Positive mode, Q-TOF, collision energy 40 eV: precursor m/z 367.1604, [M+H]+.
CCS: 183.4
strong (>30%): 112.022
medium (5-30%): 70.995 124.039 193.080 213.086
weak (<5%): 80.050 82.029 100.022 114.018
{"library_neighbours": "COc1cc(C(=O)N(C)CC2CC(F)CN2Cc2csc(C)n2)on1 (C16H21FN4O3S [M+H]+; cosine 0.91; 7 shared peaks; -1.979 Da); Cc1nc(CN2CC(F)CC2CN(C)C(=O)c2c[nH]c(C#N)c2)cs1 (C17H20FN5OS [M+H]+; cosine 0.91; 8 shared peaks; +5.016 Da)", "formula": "C17H23FN4O2S", "groups": "amide; tertiary amine; pyrrolidine; thiazole", "smiles": "n1c(CN2CC(F)CC2CN(C)C(=O)c2c(C)noc2C)csc1C"}
